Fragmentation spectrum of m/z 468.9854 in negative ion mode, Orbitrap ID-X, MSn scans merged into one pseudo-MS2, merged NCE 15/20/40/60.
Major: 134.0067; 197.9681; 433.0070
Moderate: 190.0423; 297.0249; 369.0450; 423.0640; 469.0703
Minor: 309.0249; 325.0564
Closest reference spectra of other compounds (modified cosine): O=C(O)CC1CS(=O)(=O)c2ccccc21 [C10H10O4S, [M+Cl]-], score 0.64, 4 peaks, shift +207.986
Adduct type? [M+Cl]-
Candidate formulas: C19H15ClN2O4S2 (-0.4 ppm), C16H19Cl2F3O2S2 (+1.0 ppm), C14H12F2N4O6S2 (-1.5 ppm), C18H9F6O4P (+4.0 ppm); 183 CHNOPSFCl formulas within 5 ppm
State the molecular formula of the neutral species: C19H15ClN2O4S2
Structure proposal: n1csc2cc(S(=O)(=O)n3c(CCCC(=O)O)cc4cc(Cl)ccc43)ccc12
Which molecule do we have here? Lanifibranor
